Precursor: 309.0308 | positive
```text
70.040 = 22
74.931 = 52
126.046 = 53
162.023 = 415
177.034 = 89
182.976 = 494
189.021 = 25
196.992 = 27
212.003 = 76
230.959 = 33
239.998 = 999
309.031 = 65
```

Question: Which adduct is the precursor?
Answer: [M+H]+
Question: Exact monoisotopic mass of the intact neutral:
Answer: 308.0232
Question: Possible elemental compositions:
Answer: C9H10F5O4P (-0.5 ppm), C13H10Cl2N4O (+1.2 ppm), C8H9FN4O6S (+2.7 ppm); 45 CHNOPSFCl formulas within 5 ppm
Question: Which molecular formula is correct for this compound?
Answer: C13H10Cl2N4O
Question: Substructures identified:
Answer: benzene ring; furan; aryl chloride
Question: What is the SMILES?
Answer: c1cc(Cl)c(-c2ccc(CNn3cnnc3)o2)cc1Cl
Question: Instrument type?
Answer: Orbitrap ID-X
Question: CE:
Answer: stepped or merged NCE 15/20/60
